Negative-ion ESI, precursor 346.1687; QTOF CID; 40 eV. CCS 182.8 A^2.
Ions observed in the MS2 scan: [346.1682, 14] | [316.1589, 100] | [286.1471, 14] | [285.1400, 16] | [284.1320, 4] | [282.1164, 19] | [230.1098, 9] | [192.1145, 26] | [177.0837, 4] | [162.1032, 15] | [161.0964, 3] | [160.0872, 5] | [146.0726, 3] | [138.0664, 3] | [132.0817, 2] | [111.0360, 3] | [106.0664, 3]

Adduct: [M-H]-. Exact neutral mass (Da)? 347.1758. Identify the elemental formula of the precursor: C17H21FN5O2-. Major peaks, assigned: 316.1589 C16H19FN5O-, 286.1471 C15H17FN5-, 282.1164 C15H13FN5-, 192.1145 C10H14N3O-, 162.1032 C9H12N3-. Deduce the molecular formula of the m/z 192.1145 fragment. C10H14N3O-. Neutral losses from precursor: CH2O (formaldehyde) to 316.1589. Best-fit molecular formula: C17H22FN5O2. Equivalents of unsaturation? 9. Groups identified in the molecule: alcohol, methoxy, aniline nitrogen, pyridine, pyrrolidine, aryl fluoride. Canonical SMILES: COCc1n[nH]c(C2CN(c3cc(CO)c(F)cn3)CC2C2CC2)n1.
